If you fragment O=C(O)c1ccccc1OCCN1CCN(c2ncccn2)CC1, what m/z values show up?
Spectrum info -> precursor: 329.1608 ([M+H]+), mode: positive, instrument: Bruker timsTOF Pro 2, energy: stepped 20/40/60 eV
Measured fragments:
major (30-100%): m/z 122.0721 [C6H8N3+],148.0879 [C8H10N3+],191.1298 [C10H15N4+],329.1620 [C17H21N4O3+]
moderate (5-30%): m/z 79.0301 [C4H3N2+],96.0567 [C4H6N3+],120.0566 [C6H6N3+],133.0641 [C9H9O+],162.0908 [C10H12NO+],190.0870 [C11H12NO2+],311.1510 [C17H19N4O2+]
minor (0-5%): m/z 80.0505 [C5H6N+],95.0612 [C5H7N2+],106.0416 [C5H4N3+],134.0714 [C7H8N3+],161.0830 [C8H9N4+]
CCS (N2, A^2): 176.3
